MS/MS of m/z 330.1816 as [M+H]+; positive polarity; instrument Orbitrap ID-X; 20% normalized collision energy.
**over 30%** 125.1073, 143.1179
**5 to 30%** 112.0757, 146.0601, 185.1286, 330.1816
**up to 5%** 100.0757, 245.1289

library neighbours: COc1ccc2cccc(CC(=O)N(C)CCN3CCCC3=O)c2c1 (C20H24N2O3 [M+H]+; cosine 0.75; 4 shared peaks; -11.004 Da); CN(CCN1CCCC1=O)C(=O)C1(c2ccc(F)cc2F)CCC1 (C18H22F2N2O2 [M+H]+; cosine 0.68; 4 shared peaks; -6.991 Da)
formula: C18H23N3O3
smiles: CN(CCN1CCCC1=O)C(=O)CC1CC(=O)Nc2ccccc21
